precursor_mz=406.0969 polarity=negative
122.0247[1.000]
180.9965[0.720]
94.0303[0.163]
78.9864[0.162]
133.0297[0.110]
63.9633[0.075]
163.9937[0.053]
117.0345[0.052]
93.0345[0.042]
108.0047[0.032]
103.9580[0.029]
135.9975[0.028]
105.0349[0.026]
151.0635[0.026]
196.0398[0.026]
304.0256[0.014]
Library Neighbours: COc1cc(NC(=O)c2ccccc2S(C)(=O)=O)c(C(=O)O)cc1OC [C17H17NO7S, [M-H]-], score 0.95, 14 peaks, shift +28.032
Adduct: [M-H]-
Neutral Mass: 407.1039
Candidate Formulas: C19H21NO7S (+0.7 ppm), C12H26NO10PS (+6.6 ppm), C11H18ClN9O6 (-6.6 ppm); 179 CHNOPSFCl formulas within 10 ppm
Formula: C19H21NO7S
Smiles: C(=O)(O)c1cc(OCC)c(OCC)cc1NC(=O)c1ccccc1S(C)(=O)=O
Instrument: Bruker timsTOF Pro 2
Collision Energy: 60 eV
Ccs: 199.9
